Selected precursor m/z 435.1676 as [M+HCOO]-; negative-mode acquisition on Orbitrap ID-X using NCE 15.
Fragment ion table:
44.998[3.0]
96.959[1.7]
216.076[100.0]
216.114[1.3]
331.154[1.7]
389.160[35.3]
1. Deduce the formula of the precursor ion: C23H23N4O5-
2. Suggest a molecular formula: C22H22N4O3
3. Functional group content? amide, methoxy, benzene ring, pyridine, pyrimidine
4. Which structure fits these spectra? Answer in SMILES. COCc1cc(=O)n(CC(=O)Nc2ccc3c(c2)CCC3)c(-c2ccncc2)n1
